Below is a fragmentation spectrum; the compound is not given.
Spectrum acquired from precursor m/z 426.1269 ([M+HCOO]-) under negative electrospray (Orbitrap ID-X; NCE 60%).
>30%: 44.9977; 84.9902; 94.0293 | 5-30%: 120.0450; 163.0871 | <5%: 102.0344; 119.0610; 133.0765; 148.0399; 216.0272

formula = C18H18F3N3O3
smiles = O=C(NCc1ccc(OC(F)(F)F)cc1)c1cncc(N2CCOCC2)c1
